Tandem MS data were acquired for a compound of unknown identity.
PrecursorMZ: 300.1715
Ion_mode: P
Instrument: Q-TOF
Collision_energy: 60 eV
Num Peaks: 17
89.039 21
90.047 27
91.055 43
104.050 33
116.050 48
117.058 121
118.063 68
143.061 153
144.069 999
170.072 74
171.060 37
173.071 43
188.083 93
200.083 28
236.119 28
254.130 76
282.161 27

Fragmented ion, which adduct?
[M+H]+
Dominant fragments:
144.069 C9H8N2+; 143.061 C9H7N2+; 117.058 C8H7N+
What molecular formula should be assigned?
C17H21N3O2
How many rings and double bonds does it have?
9
Detected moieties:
amide, alcohol, benzene ring, imidazole
What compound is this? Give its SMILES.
O=C(NCC1(O)CCCCC1)c1ccc(-n2ccnc2)cc1
